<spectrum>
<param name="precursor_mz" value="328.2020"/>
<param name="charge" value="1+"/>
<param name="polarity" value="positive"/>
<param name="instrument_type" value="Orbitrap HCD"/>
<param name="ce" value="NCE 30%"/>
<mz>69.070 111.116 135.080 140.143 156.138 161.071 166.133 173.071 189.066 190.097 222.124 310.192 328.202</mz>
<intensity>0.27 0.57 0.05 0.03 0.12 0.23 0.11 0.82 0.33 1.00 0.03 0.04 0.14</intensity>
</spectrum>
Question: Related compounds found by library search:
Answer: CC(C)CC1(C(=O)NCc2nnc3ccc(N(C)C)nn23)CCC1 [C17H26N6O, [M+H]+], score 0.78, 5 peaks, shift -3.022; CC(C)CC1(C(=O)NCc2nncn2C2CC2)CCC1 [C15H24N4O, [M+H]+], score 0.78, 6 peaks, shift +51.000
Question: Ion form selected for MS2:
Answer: [M+H]+
Question: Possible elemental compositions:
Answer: C19H25N3O2 (+0.1 ppm), C9H23F2N9O2 (+1.4 ppm), C14H26ClN7 (+2.8 ppm), C14H25F4N3O (+4.1 ppm); 14 CHNOPSFCl formulas within 5 ppm
Question: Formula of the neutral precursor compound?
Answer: C19H25N3O2
Question: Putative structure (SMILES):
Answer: CC1(C)CCC(C(=O)NCCc2nnc(-c3ccccc3)o2)CC1
